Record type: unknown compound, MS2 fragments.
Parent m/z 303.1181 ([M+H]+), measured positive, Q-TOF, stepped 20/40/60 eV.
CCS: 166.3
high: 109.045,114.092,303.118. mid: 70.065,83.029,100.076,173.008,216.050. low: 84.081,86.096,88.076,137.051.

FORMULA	C13H19FN2O3S
SMILES	Cc1cc(S(=O)(=O)NCCN2CCOCC2)ccc1F
NAME	4-fluoro-3-methyl-N-[2-(morpholin-4-yl)ethyl]benzene-1-sulfonamide
